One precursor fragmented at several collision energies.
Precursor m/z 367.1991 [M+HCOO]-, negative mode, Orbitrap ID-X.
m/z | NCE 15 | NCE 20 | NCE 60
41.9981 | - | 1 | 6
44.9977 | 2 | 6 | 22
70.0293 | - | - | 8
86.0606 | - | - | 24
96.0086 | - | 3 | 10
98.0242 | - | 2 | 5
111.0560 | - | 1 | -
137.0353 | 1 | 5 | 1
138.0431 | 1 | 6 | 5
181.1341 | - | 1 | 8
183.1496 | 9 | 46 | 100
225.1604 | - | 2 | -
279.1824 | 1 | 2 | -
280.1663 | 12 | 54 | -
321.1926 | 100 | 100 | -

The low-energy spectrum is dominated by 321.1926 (C16H25N4O3-), the high-energy spectrum by 183.1496 (C10H19N2O-).
formula	C16H26N4O3
smiles	Cc1noc(C)c1NC(=O)N1CCCC(CNC(=O)C(C)C)C1
name	N-(3,5-dimethyl-1,2-oxazol-4-yl)-3-[(2-methylpropanamido)methyl]piperidine-1-carboxamide
